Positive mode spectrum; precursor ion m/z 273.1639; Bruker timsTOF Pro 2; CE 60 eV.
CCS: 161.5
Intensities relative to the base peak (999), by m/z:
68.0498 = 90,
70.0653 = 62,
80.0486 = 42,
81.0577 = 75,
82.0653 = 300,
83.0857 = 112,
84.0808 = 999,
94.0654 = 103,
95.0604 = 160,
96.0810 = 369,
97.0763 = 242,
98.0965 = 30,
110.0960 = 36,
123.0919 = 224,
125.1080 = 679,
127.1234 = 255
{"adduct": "[M+H]+", "precursor_ion": "C13H25N2O2S+", "fragments": "127.1234 C7H15N2+, 125.1080 C7H13N2+, 123.0919 C7H11N2+, 97.0763 C5H9N2+, 96.0810 C6H10N+, 95.0604 C5H7N2+, 84.0808 C5H10N+, 82.0653 C5H8N+", "formula": "C13H24N2O2S", "smiles": "C1CCC(S(=O)(=O)N2CCN3CCCC3C2)CC1"}
